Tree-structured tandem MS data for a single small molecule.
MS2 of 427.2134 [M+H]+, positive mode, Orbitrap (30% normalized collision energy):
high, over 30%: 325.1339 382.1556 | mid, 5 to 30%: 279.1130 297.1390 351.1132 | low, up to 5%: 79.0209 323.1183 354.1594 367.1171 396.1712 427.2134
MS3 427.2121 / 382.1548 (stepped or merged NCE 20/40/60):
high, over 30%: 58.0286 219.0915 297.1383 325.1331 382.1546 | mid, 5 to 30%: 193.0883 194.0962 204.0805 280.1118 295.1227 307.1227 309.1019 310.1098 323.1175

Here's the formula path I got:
C26H27N4O2+, minus C2H7N gives C24H20N3O2+
What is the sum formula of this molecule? C26H26N4O2
What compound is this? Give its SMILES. CNC(=O)c1ccc2c(C(=Nc3cccc(CN(C)C)c3)c3ccccc3)c(O)[nH]c2c1
Molecule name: MEK inhibitor
